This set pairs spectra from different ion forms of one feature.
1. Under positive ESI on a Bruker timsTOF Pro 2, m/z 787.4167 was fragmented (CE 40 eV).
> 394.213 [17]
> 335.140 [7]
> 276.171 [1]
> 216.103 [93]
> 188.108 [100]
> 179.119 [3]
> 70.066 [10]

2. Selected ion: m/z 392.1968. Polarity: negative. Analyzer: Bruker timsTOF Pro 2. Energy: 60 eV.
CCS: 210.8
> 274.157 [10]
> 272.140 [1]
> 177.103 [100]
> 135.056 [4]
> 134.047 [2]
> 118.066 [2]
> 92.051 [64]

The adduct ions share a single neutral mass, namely 393.2047 from 787.4167 as [2M+H]+, 393.2041 from 392.1968 as [M-H]-.
Question: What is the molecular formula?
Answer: C23H27N3O3
Question: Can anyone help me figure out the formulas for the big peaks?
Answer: from the [M-H]- precursor, 274.157 C15H20N3O2-, 177.103 C10H13N2O-, 135.056 C7H7N2O-, 92.051 C6H6N-
Question: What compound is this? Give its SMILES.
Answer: CC(C)NC(=O)c1ccc(NC(=O)C2CCCN2C(=O)Cc2ccccc2)cc1
